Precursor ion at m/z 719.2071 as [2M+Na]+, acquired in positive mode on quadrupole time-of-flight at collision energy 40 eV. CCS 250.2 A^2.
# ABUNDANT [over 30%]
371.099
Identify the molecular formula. C18H15F3N2O2.
